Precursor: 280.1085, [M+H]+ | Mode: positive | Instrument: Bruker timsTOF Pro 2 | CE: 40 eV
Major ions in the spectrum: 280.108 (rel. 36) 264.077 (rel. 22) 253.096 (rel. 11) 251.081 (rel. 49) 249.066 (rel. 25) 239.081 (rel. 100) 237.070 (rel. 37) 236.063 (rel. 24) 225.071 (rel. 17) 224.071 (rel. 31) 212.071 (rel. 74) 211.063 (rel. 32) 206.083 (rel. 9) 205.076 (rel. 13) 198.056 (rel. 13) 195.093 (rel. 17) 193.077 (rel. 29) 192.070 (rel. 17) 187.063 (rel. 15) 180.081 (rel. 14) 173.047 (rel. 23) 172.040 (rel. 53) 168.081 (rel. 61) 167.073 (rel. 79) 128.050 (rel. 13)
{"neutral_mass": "279.1008", "precursor_ion": "C16H14N3O2+", "fragments": "264.077 C15H10N3O2+; 249.066 C15H9N2O2+; 205.076 C14H9N2+; 198.056 C12H8NO2+; 173.047 C10H7NO2+; 172.040 C10H6NO2+; 128.050 C9H6N+", "formula": "C16H13N3O2", "rdbe": "12", "groups": "carboxylic acid; benzene ring; pyridine; pyrazole", "smiles": "Cn1cc(C=Cc2ccc3cc(C(=O)O)ccc3n2)cn1", "name": "2-[2-(1-methyl-1H-pyrazol-4-yl)ethenyl]quinoline-6-carboxylic acid"}
